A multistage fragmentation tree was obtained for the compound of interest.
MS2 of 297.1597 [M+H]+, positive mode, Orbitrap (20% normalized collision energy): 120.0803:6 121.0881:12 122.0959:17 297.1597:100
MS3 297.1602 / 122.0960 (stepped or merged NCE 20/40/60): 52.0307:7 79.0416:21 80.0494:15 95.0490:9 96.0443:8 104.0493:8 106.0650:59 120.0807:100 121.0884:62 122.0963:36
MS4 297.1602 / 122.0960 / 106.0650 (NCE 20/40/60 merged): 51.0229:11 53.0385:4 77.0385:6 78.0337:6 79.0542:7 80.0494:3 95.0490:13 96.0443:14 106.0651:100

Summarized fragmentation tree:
C18H21N2O2+, minus C10H9NO2 gives C8H12N+, minus CH4 gives C7H8N+
FORMULA: C18H20N2O2
SMILES: COc1ccc2c(c1)CCN2C(=O)C(C)(C)c1cccnc1
